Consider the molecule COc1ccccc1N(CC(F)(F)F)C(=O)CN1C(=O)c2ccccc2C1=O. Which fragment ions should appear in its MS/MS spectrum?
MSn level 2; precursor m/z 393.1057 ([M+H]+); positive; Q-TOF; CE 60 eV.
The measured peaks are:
strong (>30%): 133.0290 160.0400
medium (5-30%): 77.0386 [C6H5+] 105.0338 [C7H5O+] 130.0294
weak (<5%): 104.0257 [C7H4O+] 104.0498 [C7H6N+] 132.0449 [C8H6NO+]
Ion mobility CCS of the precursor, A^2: 178.9
